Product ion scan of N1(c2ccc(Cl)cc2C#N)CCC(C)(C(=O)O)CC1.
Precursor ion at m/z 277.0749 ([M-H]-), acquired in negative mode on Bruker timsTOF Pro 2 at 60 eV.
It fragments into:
Major	151.006 [C7H4ClN2-]
Moderate	135.995 [C7H3ClN-]; 142.054 [C9H6N2-]
